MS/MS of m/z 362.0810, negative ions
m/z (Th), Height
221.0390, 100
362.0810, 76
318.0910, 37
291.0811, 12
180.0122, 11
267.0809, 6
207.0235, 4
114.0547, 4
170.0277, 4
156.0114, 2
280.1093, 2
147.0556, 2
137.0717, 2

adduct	[M-H]-
neutral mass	363.0889
formula	C16H17N3O5S
fragments	318.0910 C15H16N3O3S-, 291.0811 C14H15N2O3S-, 221.0390 C10H9N2O2S-, 207.0235 C9H7N2O2S-, 114.0547 C5H8NO2-
rdbe	10
smiles	CS(=O)(=O)c1ccccc1-n1cc(C(=O)N2CCCC2C(=O)O)cn1
instrument	Bruker timsTOF Pro 2
collision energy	20 eV
ccs	247.7
